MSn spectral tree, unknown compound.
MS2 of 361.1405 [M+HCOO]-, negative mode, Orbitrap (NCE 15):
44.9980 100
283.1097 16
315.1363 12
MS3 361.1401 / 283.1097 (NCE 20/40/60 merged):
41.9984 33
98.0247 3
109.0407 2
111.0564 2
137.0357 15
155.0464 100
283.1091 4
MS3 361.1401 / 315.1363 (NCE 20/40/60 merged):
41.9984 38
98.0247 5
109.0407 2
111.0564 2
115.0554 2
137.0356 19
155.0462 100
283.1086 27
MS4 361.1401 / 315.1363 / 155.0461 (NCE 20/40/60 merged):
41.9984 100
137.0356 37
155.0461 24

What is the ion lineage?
C18H21N2O6-, minus C2H6O3 gives C16H15N2O3-
C18H21N2O6-, minus CH2O2 gives C17H19N2O4-, minus C11H12O gives C6H7N2O3-
What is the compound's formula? C17H20N2O4. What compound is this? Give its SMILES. COC1(CNC(=O)CN2C(=O)CCC2=O)Cc2ccccc2C1.
